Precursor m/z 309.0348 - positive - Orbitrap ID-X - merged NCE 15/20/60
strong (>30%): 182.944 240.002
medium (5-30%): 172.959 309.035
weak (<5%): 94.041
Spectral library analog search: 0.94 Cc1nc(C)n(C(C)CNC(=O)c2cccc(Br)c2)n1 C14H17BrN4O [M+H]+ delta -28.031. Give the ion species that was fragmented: [M+H]+. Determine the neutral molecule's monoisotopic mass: 308.0273. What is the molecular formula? C12H13BrN4O. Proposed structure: CC(CNC(=O)c1cccc(Br)c1)n1cncn1. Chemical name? 3-Bromo-N-(2-[1,2,4]triazol-1-yl-propyl)-benzamide.
